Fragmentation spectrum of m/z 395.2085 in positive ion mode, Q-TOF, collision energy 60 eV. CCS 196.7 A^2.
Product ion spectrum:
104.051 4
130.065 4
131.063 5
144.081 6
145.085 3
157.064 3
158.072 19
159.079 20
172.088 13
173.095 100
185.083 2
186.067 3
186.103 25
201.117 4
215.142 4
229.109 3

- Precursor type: [M+H]+
- Neutral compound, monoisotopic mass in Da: 394.2005
- Precursor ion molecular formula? C22H27N4O3+
- Which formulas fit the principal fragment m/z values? 186.103 C11H12N3+; 172.088 C10H10N3+; 158.072 C9H8N3+
- Which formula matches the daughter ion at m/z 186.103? C11H12N3+
- Which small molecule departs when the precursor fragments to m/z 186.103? C11H15NO3
- From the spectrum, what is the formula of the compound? C22H26N4O3
- Total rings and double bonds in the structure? 12
- What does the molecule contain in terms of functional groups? amide; methoxy; benzene ring; pyridine; pyrazole
- Deduced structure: COc1ccc(OCCNC(=O)c2cc(C3CC3)nc3c2cnn3C(C)C)cc1
